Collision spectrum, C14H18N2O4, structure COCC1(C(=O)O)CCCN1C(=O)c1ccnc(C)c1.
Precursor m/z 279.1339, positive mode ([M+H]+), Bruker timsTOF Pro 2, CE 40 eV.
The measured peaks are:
peakList = [(175.124, 100), (93.058, 21), (107.073, 9), (94.065, 9), (158.097, 8), (120.045, 5), (251.139, 4)]
Ion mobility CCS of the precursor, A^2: 166.3
